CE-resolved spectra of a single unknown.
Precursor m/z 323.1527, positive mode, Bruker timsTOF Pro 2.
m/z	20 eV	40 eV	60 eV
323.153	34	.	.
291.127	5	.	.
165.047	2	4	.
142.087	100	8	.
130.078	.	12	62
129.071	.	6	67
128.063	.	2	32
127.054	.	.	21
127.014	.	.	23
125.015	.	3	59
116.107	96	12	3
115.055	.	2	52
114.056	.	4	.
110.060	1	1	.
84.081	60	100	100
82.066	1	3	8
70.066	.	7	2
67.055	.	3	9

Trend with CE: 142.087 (C7H12NO2+) dominant early, 84.081 (C5H10N+) dominant late.
{"adduct": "[M+H]+", "fragments": "142.087 C7H12NO2+; 130.078 C10H10+; 129.071 C10H9+; 128.063 C10H8+; 127.054 C10H7+; 125.015 C7H6Cl+; 116.107 C6H14NO+; 115.055 C9H7+", "formula": "C17H23ClN2O2", "smiles": "C1(NC(=O)N2CCC(OC)CC2)CC(c2cccc(Cl)c2)C1"}
